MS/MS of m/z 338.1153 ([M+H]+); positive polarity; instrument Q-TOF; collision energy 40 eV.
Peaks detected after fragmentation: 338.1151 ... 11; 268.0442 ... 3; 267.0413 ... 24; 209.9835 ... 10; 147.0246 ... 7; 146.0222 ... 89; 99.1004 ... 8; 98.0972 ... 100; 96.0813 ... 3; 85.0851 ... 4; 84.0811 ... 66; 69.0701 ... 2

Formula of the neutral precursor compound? C13H18F3N3O2S. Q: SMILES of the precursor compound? C(F)(F)(F)c1ccc(S(=O)(=O)N(C)CCN2CCCC2)cn1.
